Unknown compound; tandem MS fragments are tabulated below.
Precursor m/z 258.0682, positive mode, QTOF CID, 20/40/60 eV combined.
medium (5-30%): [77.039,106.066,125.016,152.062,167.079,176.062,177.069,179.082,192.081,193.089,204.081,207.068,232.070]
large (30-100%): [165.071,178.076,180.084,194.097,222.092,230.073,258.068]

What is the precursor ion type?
[M+H-CH3OH]+
Monoisotopic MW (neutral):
289.0870
What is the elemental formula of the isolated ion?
C15H13ClNO+
What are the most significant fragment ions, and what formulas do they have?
230.073 C14H13ClN+, 222.092 C15H12NO+, 204.081 C15H10N+, 194.097 C14H12N+, 193.089 C14H11N+, 192.081 C14H10N+, 125.016 C7H6Cl+, 106.066 C7H8N+
Write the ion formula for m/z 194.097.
C14H12N+
What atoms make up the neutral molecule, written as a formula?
C16H16ClNO2
Rings/DBs:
9
Which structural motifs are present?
amide, methoxy, benzene ring, aryl chloride
Proposed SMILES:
COCc1cccc(NC(=O)Cc2ccccc2Cl)c1
